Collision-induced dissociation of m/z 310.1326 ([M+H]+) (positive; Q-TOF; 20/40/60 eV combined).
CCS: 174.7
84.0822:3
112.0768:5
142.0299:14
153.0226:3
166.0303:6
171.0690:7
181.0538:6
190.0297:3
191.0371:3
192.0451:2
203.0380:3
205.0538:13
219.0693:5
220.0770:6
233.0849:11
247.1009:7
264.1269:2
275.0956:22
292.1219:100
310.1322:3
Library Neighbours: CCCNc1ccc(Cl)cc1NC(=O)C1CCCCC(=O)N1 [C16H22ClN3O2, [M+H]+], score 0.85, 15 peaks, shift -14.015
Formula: C15H20ClN3O2
Groups: amide; lactam; aniline nitrogen; benzene ring; aryl chloride
Smiles: Clc1ccc(NCC)c(NC(=O)C2CCCCC(=O)N2)c1
